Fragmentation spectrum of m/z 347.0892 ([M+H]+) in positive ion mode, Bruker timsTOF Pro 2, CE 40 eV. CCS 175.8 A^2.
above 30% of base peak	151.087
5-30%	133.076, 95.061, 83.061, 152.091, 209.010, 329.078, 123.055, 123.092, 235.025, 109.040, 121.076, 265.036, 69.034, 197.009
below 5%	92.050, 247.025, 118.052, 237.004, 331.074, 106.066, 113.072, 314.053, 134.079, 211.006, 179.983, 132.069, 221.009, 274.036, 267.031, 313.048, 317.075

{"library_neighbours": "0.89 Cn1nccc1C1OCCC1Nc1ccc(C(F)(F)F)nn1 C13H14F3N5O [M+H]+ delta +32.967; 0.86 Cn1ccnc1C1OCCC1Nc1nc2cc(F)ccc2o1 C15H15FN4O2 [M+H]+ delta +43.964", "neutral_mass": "346.0808", "candidate_formulas": "C14H14ClF3N4O (+3.2 ppm), C11H12F2N6O5 (-5.2 ppm), C22H18S2 (-8.9 ppm); 112 CHNOPSFCl formulas within 10 ppm", "formula": "C14H14ClF3N4O", "groups": "pyridine; pyrazole; trifluoromethyl; aryl chloride", "smiles": "Cn1nccc1C1OCCC1Nc1ncc(C(F)(F)F)cc1Cl"}
